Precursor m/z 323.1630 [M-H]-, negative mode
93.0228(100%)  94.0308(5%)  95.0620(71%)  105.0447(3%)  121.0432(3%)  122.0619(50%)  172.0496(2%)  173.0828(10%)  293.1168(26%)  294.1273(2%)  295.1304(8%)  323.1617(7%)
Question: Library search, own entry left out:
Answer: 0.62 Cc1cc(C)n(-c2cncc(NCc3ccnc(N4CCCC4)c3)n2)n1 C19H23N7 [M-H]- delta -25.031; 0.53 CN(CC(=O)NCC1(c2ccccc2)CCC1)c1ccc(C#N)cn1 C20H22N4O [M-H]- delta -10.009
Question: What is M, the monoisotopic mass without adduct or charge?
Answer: 324.1699
Question: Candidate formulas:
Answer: C14H29FN2OS2 (-0.8 ppm), C17H20N6O (+1.3 ppm), C13H26ClFN4O2 (-7.9 ppm); 34 CHNOPSFCl formulas within 10 ppm
Question: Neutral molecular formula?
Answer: C17H20N6O
Question: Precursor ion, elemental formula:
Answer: C17H19N6O-
Question: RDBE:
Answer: 11
Question: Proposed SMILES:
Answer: CCOc1cc(CNc2cncc(-n3nc(C)cc3C)n2)ccn1
Question: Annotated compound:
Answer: 6-(3,5-dimethyl-1H-pyrazol-1-yl)-N-[(2-ethoxypyridin-4-yl)methyl]pyrazin-2-amine
Question: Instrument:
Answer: Bruker timsTOF Pro 2
Question: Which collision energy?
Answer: 40 eV
Question: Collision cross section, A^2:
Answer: 187.3
